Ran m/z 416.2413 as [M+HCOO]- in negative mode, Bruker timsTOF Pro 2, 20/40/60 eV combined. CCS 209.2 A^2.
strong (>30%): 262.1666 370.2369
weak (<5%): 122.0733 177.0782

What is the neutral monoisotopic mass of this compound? 371.2434. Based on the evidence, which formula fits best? C19H29N7O. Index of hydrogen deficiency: 9. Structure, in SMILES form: CN(C)CC1CC(O)CN1c1cc(NC2CC(Cn3ccnc3)C2)ncn1.
